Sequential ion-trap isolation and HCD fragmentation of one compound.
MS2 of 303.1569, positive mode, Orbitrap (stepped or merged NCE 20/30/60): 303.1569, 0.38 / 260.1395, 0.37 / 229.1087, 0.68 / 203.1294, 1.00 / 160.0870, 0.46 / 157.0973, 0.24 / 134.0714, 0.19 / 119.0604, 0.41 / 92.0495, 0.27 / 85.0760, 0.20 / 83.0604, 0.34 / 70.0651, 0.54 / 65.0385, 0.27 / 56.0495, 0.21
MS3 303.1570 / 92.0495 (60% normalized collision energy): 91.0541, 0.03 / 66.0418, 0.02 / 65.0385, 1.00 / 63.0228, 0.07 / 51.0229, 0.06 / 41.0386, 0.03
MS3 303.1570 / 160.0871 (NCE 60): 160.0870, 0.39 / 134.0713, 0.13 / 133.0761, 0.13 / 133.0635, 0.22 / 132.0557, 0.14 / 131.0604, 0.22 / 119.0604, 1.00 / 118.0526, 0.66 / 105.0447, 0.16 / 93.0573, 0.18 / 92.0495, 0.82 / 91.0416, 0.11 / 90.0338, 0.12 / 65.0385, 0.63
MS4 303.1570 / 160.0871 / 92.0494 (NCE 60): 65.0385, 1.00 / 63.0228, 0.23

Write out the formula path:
C14H19N6O2+, minus C8H13N5O2 gives C6H6N+
Adduct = [M+H]+
Formula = C14H18N6O2
Smiles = CCOC(=O)N1CCN(c2nnnn2-c2ccccc2)CC1
